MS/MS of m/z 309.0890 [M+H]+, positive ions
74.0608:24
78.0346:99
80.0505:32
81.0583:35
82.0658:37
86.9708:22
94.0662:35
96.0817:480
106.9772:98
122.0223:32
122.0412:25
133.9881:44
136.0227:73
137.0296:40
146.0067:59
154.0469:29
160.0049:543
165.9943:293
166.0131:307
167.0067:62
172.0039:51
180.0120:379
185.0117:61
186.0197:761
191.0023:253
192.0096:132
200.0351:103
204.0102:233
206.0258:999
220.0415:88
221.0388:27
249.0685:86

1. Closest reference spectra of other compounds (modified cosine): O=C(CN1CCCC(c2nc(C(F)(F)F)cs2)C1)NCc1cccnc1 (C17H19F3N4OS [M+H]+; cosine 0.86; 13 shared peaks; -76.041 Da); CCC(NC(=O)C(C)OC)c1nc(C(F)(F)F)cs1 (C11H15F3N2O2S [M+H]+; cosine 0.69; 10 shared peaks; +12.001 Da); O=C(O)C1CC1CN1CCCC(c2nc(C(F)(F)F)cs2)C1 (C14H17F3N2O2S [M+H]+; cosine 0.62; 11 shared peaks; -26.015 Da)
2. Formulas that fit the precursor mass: C12H15F3N2O2S (+3.5 ppm), C9H19F3N2O2S2 (-7.4 ppm), C7H13F5N6S (-8.2 ppm); 65 CHNOPSFCl formulas within 10 ppm
3. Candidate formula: C12H15F3N2O2S
4. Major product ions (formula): 206.0258 C10H8NO2S+; 192.0096 C7H5F3NS+; 180.0120 C8H6NO2S+; 165.9943 C5H3F3NS+; 96.0817 C6H10N+
5. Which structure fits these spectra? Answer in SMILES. OC(=O)CCN1CCCC(c2nc(C(F)(F)F)cs2)C1
6. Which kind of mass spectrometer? Bruker timsTOF Pro 2
7. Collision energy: 60 eV
8. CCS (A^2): 168.2
